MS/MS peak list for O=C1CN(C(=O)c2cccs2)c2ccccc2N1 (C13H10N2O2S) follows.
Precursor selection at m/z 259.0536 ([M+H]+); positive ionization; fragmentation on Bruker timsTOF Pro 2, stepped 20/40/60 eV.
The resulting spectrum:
[110.990,100] C5H3OS+
[231.060,18] C12H11N2OS+
[213.049,11] C12H9N2S+
[82.995,5] C4H3S+
[259.054,4] C13H11N2O2S+
CCS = 153.5
